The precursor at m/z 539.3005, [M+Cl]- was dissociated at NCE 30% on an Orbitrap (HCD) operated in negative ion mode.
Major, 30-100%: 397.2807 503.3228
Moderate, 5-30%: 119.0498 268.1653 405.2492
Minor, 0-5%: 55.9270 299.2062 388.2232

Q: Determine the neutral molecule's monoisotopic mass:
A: 504.3312
Q: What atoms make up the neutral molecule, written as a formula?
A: C27H44N4O5
Q: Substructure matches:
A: amide; phenol; benzene ring
Q: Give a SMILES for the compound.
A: CCCCCC(=O)NC(Cc1ccc(O)cc1)C(=O)NC(C(=O)NCCCCCC(N)=O)C(C)CC
Q: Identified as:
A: dihexa
